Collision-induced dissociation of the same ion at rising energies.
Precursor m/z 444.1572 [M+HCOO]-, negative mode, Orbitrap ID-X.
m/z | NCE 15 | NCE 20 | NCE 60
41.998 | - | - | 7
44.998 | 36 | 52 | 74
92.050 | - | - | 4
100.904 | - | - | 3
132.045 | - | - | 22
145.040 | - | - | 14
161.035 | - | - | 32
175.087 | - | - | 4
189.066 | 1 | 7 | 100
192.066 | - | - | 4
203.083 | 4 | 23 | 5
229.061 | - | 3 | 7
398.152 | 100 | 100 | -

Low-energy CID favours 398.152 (C21H21FN3O4-), whereas high-energy CID favours 189.066 (C10H9N2O2-).
Q: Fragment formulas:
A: 398.152 C21H21FN3O4-; 203.083 C11H11N2O2-; 189.066 C10H9N2O2-; 161.035 C8H5N2O2-; 145.040 C8H5N2O-; 132.045 C8H6NO-
Q: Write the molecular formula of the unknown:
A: C21H22FN3O4
Q: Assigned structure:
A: CCn1c(=O)c2ccccc2n(CC(=O)NC(C)c2cc(F)ccc2OC)c1=O
